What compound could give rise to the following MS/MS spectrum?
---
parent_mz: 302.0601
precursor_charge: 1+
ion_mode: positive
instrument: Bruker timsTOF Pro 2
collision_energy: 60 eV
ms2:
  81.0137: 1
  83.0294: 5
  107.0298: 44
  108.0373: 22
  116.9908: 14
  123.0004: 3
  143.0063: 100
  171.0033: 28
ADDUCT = [M+H]+
FORMULA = C13H13ClFNO4
GROUPS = carboxylic acid; amide; benzene ring; morpholine; aryl fluoride; aryl chloride
SMILES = Cc1cc(C(=O)N2CCOCC2C(=O)O)c(Cl)cc1F
